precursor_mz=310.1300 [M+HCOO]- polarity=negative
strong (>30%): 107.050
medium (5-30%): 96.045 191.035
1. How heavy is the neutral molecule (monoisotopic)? 265.1314
2. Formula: C14H19NO4
3. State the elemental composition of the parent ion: C15H20NO6-
4. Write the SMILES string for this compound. c1(C)cccc(OCCC(=O)N2CC(O)(CO)C2)c1
5. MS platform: Bruker timsTOF Pro 2
6. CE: 40 eV
7. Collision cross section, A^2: 177.7
